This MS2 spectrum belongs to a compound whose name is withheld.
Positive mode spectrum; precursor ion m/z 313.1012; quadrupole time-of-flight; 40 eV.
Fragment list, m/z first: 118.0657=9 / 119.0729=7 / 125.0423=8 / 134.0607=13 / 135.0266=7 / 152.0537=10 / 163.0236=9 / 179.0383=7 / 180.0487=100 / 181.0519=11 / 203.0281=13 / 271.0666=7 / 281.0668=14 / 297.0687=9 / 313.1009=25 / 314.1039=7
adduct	[M+H]+
formula	C17H16N2O2S
smiles	COc1ccccc1Oc1ncnc2sc3c(c12)CCCC3
name	3-(2-methoxyphenoxy)-8-thia-4,6-diazatricyclo[7.4.0.0,2,7]trideca-1(9),2,4,6-tetraene
